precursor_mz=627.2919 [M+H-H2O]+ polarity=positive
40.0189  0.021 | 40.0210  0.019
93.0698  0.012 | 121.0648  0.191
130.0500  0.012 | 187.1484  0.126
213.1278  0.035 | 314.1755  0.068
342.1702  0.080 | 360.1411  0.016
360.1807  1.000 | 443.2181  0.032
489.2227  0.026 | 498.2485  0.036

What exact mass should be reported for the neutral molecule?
644.2945
Formula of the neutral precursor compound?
C33H44N2O11
Annotated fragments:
498.2485 C28H36NO7+, 443.2181 C24H31N2O6+, 360.1807 C20H26NO5+, 342.1702 C20H24NO4+, 314.1755 C19H24NO3+, 213.1278 C15H17O+, 187.1484 C14H19+, 121.0648 C8H9O+
Name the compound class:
Pentacarboxylic acids and derivatives
Groups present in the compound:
carboxylic acid, ester, lactam, secondary amine
Propose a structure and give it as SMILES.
CC=CC=CC=CC(=O)OC1C(NC(CCC(=O)O)C(=O)O)C2=C(C(=O)N(C(CCC(=O)O)C(=O)O)C2)C2(C)CCCC(C)(C)C12
Instrument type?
Orbitrap ID-X
CE:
NCE 20
